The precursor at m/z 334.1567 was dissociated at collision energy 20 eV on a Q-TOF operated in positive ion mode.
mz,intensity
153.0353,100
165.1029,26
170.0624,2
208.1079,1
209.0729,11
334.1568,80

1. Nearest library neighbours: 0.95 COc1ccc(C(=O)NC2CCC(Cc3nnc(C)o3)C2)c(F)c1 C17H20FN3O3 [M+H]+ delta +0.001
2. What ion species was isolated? [M+H]+
3. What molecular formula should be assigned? C17H20FN3O3
4. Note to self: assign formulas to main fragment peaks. 153.0353 C8H6FO2+
5. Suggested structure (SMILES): COc1cccc(F)c1C(=O)NC1CCC(Cc2nnc(C)o2)C1
